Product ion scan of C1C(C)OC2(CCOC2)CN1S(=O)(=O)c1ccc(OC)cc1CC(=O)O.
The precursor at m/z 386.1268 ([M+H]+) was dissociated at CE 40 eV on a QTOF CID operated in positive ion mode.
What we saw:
big peaks at m/z 155.016 [C7H7O2S+] 201.022 [C8H9O4S+].
mid-size peaks at m/z 83.050 [C5H7O+] 88.076 [C4H10NO+] 121.065 [C8H9O+] 137.060 [C8H9O2+] 139.022 [C7H7OS+] 167.016 [C8H7O2S+] 183.011 [C8H7O3S+] 185.027 [C8H9O3S+] 240.069 [C11H14NO3S+] 268.065 [C12H14NO4S+] 368.117 [C17H22NO6S+].
small peaks at m/z 70.066 [C4H8N+] 109.065 [C7H9O+] 112.076 [C6H10NO+].
